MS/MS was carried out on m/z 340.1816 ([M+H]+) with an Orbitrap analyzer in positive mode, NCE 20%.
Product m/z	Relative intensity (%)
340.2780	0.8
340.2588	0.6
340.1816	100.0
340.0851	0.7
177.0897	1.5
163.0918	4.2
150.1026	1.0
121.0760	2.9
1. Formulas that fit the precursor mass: C13H30N3O3PS (-0.7 ppm), C20H22FN3O (-1.1 ppm), C23H21N3 (+2.3 ppm), C15H22F5N3 (+2.8 ppm), C16H31Cl2NO2 (+3.4 ppm); 16 CHNOPSFCl formulas within 5 ppm
2. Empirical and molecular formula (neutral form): C20H22FN3O
3. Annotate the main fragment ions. 163.0918 C11H12F+
4. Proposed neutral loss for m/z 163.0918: C9H11N3O
5. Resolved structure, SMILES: Cc1ncc2c(n1)CCN(C(=O)C1(c3cccc(F)c3)CCCC1)C2
